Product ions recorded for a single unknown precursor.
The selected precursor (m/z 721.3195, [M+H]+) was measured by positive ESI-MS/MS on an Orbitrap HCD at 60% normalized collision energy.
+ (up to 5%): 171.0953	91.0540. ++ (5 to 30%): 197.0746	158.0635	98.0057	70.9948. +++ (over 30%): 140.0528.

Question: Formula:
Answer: C37H48N6O5S2
Question: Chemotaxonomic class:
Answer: Organic acids and derivatives > Carboxylic acids and derivatives > Amino acids, peptides, and analogues
Question: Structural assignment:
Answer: c1cccc(CC(NC(=O)OCc2cncs2)C(O)CC(Cc2ccccc2)NC(=O)C(NC(=O)N(C)Cc2csc(C(C)C)n2)C(C)C)c1
Question: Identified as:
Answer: ritonavir
